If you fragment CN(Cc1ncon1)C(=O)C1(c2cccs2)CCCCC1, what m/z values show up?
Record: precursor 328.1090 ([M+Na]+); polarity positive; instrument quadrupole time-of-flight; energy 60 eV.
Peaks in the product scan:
77.039 435; 78.048 92; 80.050 95; 81.055 94
91.055 653 "C7H7+"; 96.002 92 "C5H4S+"; 97.012 1000 "C5H5S+"; 97.039 130 "C4H5N2O+"
104.061 353; 106.068 107; 121.088 106 "C8H11N+"; 123.027 202 "C7H7S+"
124.029 322; 128.064 104; 135.027 319 "C8H7S+"; 149.025 204
